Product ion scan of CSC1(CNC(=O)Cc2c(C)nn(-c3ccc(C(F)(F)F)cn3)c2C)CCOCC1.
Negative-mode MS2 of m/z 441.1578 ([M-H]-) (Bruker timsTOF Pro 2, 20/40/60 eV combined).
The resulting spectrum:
30-100% at m/z 441.159 [C20H24F3N4O2S-] 254.090 [C12H11F3N3-] 213.064.
5-30% at m/z 393.158 393.150 234.089 234.083 [C12H10F2N3-] 152.031.
